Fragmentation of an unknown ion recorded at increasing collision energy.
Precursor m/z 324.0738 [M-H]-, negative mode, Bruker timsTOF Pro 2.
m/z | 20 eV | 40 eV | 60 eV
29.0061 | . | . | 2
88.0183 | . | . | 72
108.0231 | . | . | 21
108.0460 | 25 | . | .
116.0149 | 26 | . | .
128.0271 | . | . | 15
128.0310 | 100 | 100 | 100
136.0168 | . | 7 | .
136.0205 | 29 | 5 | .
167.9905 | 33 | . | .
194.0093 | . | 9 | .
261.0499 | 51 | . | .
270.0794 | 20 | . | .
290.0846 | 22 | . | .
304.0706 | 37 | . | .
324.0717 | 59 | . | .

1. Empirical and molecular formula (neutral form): C13H13F2N5OS
2. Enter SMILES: O=C(CSCc1nnnn1C1CC1)Nc1ccc(F)cc1F
3. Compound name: 2-{[(1-cyclopropyl-1H-1,2,3,4-tetrazol-5-yl)methyl]sulfanyl}-N-(2,4-difluorophenyl)acetamide
